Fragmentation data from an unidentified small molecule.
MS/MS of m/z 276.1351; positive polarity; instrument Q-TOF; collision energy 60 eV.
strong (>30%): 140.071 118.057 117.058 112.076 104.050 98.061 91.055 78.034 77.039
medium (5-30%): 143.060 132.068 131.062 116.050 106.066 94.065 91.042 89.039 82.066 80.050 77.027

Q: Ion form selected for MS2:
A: [M+H]+
Q: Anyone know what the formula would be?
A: C14H17N3O3
Q: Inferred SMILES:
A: c1cc(C(=O)N2CCOCC23CC3)cnc1C(=O)NC
Q: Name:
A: N-methyl-5-{7-oxa-4-azaspiro[2.5]octane-4-carbonyl}pyridine-2-carboxamide
